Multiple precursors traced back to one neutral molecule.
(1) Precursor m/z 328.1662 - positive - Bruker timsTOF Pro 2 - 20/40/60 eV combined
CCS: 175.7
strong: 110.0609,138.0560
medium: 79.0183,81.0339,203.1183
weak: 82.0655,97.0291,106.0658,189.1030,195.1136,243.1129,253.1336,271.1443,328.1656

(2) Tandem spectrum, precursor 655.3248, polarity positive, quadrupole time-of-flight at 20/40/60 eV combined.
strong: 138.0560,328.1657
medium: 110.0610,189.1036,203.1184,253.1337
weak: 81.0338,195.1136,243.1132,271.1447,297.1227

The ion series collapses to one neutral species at 327.1589 from 328.1662 as [M+H]+, 327.1588 from 655.3248 as [2M+H]+.
Composition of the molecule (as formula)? C18H21N3O3
Q: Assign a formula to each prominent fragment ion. from the [2M+H]+ precursor, 328.1657 C18H22N3O3+; 253.1337 C16H17N2O+; 203.1184 C12H15N2O+; 138.0560 C7H8NO2+; 110.0610 C6H8NO+
Propose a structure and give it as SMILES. CNC(=O)c1ccc(CN(C)C2CCN(c3ccccc3)C2=O)o1
